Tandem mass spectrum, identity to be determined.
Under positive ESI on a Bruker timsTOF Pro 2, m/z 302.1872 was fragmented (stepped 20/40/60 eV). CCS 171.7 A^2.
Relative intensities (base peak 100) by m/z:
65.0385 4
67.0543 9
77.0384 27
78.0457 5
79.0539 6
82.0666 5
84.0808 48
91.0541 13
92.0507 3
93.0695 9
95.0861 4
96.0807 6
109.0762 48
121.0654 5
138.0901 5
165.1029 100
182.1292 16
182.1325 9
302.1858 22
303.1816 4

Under [M+H-2H2O]+, neutral M equals 302.1872 + 35.0139 = 337.2011 Da.
Got 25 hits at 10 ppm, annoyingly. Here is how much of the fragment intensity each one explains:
C10H27N9O2S +0.6 ppm, 97%
C14H28FN3O5 -0.7 ppm, 99%
C17H27N3O4 +2.7 ppm, 99%
C14H31N3O4S -7.3 ppm, 99%
Rather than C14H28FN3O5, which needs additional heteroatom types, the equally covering C17H27N3O4 is selected (+2.7 ppm, RDBE 6).
Sub-formulas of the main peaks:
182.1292 C9H16N3O+, loss of C8H8O
165.1029 C9H13N2O+, loss of C8H11NO
109.0762 C6H9N2+, loss of C11H15NO2
96.0807 C6H10N+, loss of C11H14N2O2
91.0541 C7H7+, loss of C10H17N3O2
84.0808 C5H10N+, loss of C12H14N2O2; tetrahydropyridinium (piperidine type)
79.0539 C6H7+, loss of C11H17N3O2
77.0384 C6H5+, loss of C11H19N3O2
67.0543 C5H7+, loss of C12H17N3O2
Interpreted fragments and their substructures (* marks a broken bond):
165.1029 *C1CC(C(=O)N2CCCC2)N(*)C1
The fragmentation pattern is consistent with COC1CC(C(=O)N2CCCC2)N(C(=O)CC2CCCC(=O)N2)C1, formula C17H27N3O4.
